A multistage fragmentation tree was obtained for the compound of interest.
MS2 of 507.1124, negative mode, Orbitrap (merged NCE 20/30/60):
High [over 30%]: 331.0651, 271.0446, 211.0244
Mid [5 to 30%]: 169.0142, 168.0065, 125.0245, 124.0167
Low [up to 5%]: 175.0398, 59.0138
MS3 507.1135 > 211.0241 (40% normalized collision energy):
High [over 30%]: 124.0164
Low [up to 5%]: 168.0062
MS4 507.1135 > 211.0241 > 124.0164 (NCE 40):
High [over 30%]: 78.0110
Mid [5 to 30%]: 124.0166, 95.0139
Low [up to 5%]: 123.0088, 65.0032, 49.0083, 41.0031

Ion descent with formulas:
C23H23O13- -(C14H16O7)-> C9H7O6- -(C3H3O3)-> C6H4O3-
Adduct	[M-H]-
Formula	C23H24O13
Class	Benzoic acids and derivatives
Smiles	O=C(OCC1OC(OC2CCC(=O)c3c(O)ccc(O)c32)C(O)C(O)C1O)c1cc(O)c(O)c(O)c1
